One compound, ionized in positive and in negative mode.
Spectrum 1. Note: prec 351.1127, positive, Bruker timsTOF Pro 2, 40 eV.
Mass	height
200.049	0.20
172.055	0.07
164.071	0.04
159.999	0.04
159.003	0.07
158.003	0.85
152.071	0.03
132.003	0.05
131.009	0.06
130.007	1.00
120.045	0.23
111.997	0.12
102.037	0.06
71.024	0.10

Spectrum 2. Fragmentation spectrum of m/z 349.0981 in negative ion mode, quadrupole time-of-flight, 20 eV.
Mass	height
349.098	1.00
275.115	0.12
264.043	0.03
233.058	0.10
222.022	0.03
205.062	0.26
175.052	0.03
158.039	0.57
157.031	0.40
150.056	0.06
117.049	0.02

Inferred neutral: 350.1054 from 351.1127 as [M+H]+; 350.1054 from 349.0981 as [M-H]-
{"formula": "C15H18N4O4S", "fragments": "from the [M+H]+ precursor, 172.055 C6H10N3OS+; 158.003 C4H4N3O2S+; 130.007 C3H4N3OS+; 120.045 C7H6NO+; 111.997 C3H2N3S+", "smiles": "CCCn1c(O)nnc1SCC(=O)Nc1ccc(C(=O)OC)cc1"}
